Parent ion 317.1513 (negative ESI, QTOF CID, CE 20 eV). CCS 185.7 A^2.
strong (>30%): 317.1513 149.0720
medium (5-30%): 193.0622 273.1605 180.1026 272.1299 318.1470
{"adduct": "[M-H]-", "neutral_mass": "318.1580", "formula": "C17H22N2O4", "precursor_ion": "C17H21N2O4-", "fragments": "273.1605 C16H21N2O2-, 272.1299 C16H18NO3-, 193.0622 C9H9N2O3-, 180.1026 C10H14NO2-, 149.0720 C8H9N2O-", "groups": "carboxylic acid, amide, benzene ring", "smiles": "O=C(CCC1CCCC1)NCC(=O)Nc1cccc(C(=O)O)c1"}
